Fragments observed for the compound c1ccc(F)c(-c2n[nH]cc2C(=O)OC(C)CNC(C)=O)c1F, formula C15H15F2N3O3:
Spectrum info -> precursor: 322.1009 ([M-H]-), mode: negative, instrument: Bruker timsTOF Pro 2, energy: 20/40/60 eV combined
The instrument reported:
98.0620(2) (C5H8NO-)
100.0404(3) (C4H6NO2-)
114.0562(7) (C5H8NO2-)
116.0718(6) (C5H10NO2-)
136.0205(4)
151.0369(3)
159.0358(4) (C9H4FN2-)
179.0429(28) (C9H5F2N2-)
203.0266(57) (C10H4FN2O2-)
223.0327(11) (C10H5F2N2O2-)
322.1014(100) (C15H14F2N3O3-)
Ion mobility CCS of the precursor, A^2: 170.7
